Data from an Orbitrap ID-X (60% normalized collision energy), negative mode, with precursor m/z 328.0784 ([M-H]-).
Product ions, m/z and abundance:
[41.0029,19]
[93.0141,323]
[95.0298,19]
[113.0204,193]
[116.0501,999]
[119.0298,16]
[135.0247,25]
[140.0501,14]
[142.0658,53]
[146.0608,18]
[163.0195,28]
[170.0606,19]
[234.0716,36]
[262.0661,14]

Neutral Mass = 329.0863
Precursor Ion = C18H12F2NO3-
Fragments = 116.0501 C8H6N-; 113.0204 C6H3F2-; 93.0141 C6H2F-
Formula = C18H13F2NO3
Rdbe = 12
Groups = carboxylic acid; ketone; benzene ring; indole; aryl fluoride
Smiles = O=C(CC(C(=O)O)c1c[nH]c2ccccc12)c1ccc(F)cc1F
Name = Mitochonic acid 5
